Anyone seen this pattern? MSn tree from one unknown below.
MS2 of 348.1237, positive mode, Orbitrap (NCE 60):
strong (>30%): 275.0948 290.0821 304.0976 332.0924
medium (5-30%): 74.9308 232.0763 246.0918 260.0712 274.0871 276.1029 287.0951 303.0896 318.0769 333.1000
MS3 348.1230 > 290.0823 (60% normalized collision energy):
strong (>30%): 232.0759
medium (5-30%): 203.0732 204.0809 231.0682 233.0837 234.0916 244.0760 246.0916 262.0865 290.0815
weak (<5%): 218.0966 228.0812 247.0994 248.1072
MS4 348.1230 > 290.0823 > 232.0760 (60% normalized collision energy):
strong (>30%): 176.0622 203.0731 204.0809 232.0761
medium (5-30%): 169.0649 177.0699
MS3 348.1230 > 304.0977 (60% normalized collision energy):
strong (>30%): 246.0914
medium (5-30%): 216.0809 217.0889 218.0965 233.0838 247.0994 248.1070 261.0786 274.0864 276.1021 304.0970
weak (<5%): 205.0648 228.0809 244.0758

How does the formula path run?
C21H18NO4+ -(C3H6O)-> C18H12NO3+ -(C2H2O2)-> C16H10NO+
C21H18NO4+ -(C2H4O)-> C19H14NO3+
adduct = [M]+
formula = C21H18NO4+
class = Organoheterocyclic compounds > Quinolines and derivatives > Benzoquinolines
name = Nitidine
smiles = COc1cc2c[n+](C)c3c4cc5c(cc4ccc3c2cc1OC)OCO5
main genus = Zanthoxylum
